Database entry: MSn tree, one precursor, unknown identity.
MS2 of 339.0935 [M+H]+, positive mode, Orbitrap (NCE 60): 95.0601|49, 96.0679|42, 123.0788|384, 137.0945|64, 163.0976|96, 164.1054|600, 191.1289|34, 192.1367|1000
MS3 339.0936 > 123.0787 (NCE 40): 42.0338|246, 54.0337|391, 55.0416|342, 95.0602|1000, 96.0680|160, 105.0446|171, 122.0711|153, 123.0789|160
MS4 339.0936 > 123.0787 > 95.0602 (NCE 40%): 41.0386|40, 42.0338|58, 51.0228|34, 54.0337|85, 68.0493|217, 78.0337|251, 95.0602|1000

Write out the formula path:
C14H19N4O2S2+ -(C8H10NO2S2)-> C6H9N3+ -(CH2N)-> C5H7N2+
- Candidate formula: C14H18N4O2S2
- Compound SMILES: Cc1nc(N2CCCC2)nc(C)c1NS(=O)(=O)c1cccs1
